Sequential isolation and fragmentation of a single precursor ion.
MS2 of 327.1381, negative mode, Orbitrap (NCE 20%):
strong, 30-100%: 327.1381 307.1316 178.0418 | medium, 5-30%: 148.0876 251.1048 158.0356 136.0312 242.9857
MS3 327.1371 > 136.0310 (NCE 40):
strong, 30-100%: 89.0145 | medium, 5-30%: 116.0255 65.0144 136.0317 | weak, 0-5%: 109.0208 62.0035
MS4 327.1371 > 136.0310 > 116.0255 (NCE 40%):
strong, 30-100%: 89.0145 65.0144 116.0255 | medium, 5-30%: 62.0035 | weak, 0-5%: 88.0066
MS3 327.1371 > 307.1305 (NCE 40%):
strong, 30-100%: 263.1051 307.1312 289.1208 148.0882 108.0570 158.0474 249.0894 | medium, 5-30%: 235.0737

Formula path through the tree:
C16H16FN6O- -(C10H13N3O)-> C6H3FN3- -(FH)-> C6H2N3-
C16H16FN6O- -(FH)-> C16H15N6O-
Adduct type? [M-H]-. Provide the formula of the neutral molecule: C16H17FN6O. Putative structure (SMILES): N#Cc1cnc(NCC2CCC(c3nc(C4CC4)n[nH]3)O2)c(F)c1.
